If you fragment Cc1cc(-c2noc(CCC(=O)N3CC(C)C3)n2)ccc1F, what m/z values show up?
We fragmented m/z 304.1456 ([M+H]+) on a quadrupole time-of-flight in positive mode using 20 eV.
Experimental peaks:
>30%: 154.0867
5-30%: 304.1470 112.0403 100.0402 84.0456
<5%: 233.0726 205.0779
